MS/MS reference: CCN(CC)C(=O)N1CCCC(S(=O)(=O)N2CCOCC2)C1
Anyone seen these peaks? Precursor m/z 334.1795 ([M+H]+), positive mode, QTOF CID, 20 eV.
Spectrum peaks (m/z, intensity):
(72.0457, 3) <C3H6NO+>
(100.0765, 63) <C5H10NO+>
(183.1498, 11) <C10H19N2O+>
(197.1292, 4)
(247.1116, 100) <C10H19N2O3S+>
(261.0914, 9) <C10H17N2O4S+>
(334.1799, 42) <C14H28N3O4S+>
